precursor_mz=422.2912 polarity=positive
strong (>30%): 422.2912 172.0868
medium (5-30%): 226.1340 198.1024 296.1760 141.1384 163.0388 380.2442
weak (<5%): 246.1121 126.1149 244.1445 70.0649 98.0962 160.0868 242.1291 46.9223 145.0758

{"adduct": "[M+H]+", "formula": "C25H35N5O", "groups": "tertiary amine, benzene ring, piperidine, piperazine, alkyne", "name": "1-methyl-4-[4-({4-[4-(propan-2-yl)piperazin-1-yl]but-2-yn-1-yl}oxy)piperidin-1-yl]phthalazine", "smiles": "Cc1nnc(N2CCC(OCC#CCN3CCN(C(C)C)CC3)CC2)c2ccccc12", "instrument": "Orbitrap ID-X", "collision_energy": "stepped or merged NCE 20/45/60"}
